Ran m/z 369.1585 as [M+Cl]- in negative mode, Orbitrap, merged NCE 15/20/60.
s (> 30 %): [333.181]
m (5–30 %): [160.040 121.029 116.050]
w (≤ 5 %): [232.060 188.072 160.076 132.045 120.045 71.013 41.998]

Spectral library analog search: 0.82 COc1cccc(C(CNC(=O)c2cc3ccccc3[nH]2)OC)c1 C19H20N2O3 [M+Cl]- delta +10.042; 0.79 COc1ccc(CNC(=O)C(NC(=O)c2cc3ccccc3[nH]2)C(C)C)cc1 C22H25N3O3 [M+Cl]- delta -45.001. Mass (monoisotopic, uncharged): 334.1893. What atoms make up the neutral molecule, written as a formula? C18H26N2O4. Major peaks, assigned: 333.181 C18H25N2O4-, 160.040 C9H6NO2-, 116.050 C8H6N-, 71.013 C3H3O2-. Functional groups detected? carboxylic acid, amide, benzene ring. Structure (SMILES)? CCCN(CCC)C(=O)C(CCC(=O)O)NC(=O)c1ccccc1. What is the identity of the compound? proglumide.
